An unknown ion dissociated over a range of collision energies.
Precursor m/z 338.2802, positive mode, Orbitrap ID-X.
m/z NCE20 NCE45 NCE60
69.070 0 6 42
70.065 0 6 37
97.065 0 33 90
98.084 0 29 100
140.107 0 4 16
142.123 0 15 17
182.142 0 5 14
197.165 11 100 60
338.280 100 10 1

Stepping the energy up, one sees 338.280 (C19H36N3O2+) lose its lead to 98.084 (C5H10N2+).
1. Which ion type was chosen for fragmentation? [M+H]+
2. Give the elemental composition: C19H35N3O2
3. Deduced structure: CC1CCCC(NC(=O)CN2CCN(CCC3CCOC3)CC2)C1
